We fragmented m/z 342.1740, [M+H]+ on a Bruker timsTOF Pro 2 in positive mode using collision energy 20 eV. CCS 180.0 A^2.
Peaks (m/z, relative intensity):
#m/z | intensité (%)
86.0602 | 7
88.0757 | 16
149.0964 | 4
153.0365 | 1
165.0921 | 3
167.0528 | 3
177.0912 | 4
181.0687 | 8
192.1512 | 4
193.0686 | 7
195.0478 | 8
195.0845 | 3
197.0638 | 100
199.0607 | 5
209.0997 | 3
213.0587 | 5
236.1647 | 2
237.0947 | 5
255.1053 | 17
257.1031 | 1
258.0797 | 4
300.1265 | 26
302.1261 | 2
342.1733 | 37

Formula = C17H27NO4S
Fragments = 300.1265 C14H22NO4S+; 255.1053 C13H19O3S+; 197.0638 C10H13O2S+
Smiles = CCCOc1cc(C)c(C(C)C)cc1S(=O)(=O)N1CCOCC1
